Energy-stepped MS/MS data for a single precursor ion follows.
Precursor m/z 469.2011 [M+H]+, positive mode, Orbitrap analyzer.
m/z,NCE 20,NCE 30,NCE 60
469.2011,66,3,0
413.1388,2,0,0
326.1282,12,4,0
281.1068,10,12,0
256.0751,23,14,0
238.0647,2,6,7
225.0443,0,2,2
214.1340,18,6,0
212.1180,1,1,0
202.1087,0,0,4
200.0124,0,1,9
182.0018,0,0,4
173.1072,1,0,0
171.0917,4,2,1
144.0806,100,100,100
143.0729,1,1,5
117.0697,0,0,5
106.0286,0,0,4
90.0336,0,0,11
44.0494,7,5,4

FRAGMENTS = 326.1282 C13H20N5O3S+; 281.1068 C12H17N4O2S+; 214.1340 C13H16N3+; 144.0806 C10H10N+
FORMULA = C23H28N6O3S
SMILES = [nH]1cc(CCNC(=O)CN(C)S(=O)(=O)c2ccc3c(c2)nnn3C(C)CC)c2ccccc12
